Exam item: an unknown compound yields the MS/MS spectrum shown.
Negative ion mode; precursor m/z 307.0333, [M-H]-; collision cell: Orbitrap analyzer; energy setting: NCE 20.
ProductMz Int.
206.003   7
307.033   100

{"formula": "C12H12N4O2S2", "smiles": "CCCc1nnc(NC2=NS(=O)(=O)c3ccccc32)s1"}
